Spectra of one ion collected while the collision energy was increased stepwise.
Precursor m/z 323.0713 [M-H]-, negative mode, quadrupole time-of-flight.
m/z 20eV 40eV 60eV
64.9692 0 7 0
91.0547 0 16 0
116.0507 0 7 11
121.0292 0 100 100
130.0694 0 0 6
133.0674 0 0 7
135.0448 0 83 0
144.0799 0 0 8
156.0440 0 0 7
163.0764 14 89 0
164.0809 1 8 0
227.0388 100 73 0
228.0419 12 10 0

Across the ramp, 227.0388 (C10H11O4S-) is the base peak at the low end and 121.0292 (C7H5O2-) at the high end.
{"formula": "C14H16N2O5S", "smiles": "c1noc(C)c1NS(=O)(=O)c1cc(C(=O)O)ccc1C(C)C"}
